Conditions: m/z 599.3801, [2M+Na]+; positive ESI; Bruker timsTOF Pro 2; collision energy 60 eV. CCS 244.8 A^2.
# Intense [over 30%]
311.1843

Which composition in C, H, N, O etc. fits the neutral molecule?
C16H24N4O
Which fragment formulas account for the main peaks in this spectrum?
311.1843 C16H24N4NaO+
